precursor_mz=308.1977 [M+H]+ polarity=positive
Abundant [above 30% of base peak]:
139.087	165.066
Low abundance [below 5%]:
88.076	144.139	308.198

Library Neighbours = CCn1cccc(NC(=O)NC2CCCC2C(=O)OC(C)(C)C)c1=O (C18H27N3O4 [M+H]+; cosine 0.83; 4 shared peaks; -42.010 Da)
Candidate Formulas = C16H25N3O3 (+2.7 ppm), C11H26ClN7O (+5.5 ppm), C16H25F4N (-6.1 ppm); 14 CHNOPSFCl formulas within 10 ppm
Formula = C16H25N3O3
Fragments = 165.066 C8H9N2O2+; 144.139 C8H18NO+; 139.087 C7H11N2O+; 88.076 C4H10NO+
Smiles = CCn1cccc(NC(=O)NC2CC(C)(C)OC2(C)C)c1=O
Instrument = Bruker timsTOF Pro 2
Collision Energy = 20 eV
Ccs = 179.3
